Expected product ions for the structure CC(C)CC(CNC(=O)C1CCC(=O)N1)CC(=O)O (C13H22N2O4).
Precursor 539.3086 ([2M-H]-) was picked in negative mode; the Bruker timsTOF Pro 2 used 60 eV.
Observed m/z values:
225.161 999
269.152 386
140.108 315
251.141 243
169.135 199
82.030 110
127.051 77
165.140 47
